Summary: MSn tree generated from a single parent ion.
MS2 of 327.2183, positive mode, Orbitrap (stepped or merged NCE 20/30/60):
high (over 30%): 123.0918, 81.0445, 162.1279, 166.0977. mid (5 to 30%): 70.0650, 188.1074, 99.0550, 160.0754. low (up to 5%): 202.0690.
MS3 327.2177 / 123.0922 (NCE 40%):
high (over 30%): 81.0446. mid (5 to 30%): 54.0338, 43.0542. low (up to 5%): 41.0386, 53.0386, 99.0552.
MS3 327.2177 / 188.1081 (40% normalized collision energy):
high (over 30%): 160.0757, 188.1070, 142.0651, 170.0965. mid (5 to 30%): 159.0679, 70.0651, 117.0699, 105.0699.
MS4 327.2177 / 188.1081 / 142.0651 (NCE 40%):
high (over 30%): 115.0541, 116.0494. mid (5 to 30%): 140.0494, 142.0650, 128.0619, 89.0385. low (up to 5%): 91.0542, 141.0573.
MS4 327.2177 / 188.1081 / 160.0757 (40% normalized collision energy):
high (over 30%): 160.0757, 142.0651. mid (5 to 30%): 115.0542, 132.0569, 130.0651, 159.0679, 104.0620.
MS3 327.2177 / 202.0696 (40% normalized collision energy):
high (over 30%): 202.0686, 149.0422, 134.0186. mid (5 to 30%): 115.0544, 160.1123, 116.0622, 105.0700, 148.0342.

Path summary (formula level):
C19H27N4O+, minus C12H16N2O gives C7H11N2+
C19H27N4O+, minus C7H13N3 gives C12H14NO+, minus C2H6O gives C10H8N+
C19H27N4O+, minus C7H13N3 gives C12H14NO+, minus C2H4 gives C10H10NO+
- Ion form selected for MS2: [M+H]+
- Which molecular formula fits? C19H26N4O
- Proposed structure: CCc1ccc2c(c1)CCN(C(=O)NCc1ccn(C(C)C)n1)C2
